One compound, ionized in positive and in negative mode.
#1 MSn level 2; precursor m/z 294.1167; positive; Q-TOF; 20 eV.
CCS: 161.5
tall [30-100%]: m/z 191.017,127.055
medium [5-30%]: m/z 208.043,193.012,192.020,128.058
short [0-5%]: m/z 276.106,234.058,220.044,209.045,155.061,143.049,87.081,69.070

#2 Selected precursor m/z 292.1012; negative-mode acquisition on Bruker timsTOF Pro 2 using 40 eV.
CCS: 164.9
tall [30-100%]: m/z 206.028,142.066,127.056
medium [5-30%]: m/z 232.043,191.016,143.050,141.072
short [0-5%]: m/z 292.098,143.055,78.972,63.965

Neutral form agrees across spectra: 293.1094 from 294.1167 as [M+H]+; 293.1085 from 292.1012 as [M-H]-.
Best-fit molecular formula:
C15H19NO3S
For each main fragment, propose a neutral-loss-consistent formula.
from the [M+H]+ precursor, 208.043 C10H10NO2S+; 191.017 C10H7O2S+; 127.055 C10H7+
Title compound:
N-(4-hydroxy-3-methylbutan-2-yl)naphthalene-1-sulfonamide
Structure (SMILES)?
CC(CO)C(C)NS(=O)(=O)c1cccc2ccccc12
